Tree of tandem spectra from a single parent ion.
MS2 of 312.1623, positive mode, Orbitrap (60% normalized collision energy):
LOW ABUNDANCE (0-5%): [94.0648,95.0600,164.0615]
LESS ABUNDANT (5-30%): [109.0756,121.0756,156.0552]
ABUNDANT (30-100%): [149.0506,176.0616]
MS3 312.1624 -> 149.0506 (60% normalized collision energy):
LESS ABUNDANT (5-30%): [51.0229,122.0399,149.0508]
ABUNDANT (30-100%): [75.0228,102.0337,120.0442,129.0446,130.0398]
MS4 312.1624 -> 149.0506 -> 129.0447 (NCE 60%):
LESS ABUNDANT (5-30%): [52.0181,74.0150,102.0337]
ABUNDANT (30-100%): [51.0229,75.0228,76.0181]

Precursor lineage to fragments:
C17H19FN5+ -(C9H13N3)-> C8H6FN2+ -(FH)-> C8H5N2+
Adduct: [M+H]+
Formula: C17H18FN5
Smiles: Cc1[nH]ncc1C1CCN(c2ncnc3c(F)cccc23)CC1
